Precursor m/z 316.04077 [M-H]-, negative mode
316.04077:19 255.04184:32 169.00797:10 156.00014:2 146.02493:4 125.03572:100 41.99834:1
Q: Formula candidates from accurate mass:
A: C10H14ClF2NO6 (+0.9 ppm), C22H7NO2 (+1.2 ppm), C9H6F3N7O3 (-1.2 ppm), C14H11N3O4S (+3.2 ppm); 36 CHNOPSFCl formulas within 5 ppm
Q: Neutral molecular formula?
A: C14H11N3O4S
Q: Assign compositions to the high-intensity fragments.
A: 169.00797 C6H5N2O2S-, 146.02493 C8H4NO2-, 125.03572 C5H5N2O2-
Q: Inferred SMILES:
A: O=C1c2ccccc2C(=O)N1CSCc1cc(=O)[nH]c(=O)[nH]1
Q: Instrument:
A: Orbitrap ID-X
Q: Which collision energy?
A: NCE 15
